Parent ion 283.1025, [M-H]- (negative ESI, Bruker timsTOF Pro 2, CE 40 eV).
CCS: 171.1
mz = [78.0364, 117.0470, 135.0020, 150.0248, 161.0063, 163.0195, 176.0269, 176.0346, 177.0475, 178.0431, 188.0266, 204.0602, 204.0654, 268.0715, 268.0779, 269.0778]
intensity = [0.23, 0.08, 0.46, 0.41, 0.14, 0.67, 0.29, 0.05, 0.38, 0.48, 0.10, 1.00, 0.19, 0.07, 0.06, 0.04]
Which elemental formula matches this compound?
C15H16N4S
Deduced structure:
CCc1cc2c(NC(C)c3cccnc3)ncnc2s1
Compound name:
6-ethyl-N-[1-(pyridin-3-yl)ethyl]thieno[2,3-d]pyrimidin-4-amine
